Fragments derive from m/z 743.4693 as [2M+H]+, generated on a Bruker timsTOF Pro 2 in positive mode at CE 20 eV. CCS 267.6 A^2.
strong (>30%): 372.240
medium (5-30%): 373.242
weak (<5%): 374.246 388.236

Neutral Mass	371.2321
Formula	C20H29N5O2
